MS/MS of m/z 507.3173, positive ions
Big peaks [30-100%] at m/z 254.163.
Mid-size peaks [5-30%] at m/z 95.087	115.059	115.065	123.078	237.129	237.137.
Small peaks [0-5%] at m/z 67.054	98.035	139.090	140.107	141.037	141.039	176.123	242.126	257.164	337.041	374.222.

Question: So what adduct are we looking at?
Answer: [2M+H]+
Question: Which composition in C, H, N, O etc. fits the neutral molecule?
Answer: C11H19N5O2
Question: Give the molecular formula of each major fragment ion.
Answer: 254.163 C11H20N5O2+, 237.137 C11H17N4O2+, 95.087 C7H11+
Question: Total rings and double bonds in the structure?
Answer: 5
Question: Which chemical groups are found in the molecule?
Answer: amide, primary amine
Question: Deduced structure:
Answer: CC1(N)CCCCC1C(=O)NCc1n[nH]c(=O)[nH]1
Question: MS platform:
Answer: Bruker timsTOF Pro 2
Question: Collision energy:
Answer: 20/40/60 eV combined
Question: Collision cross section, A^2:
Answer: 221.4
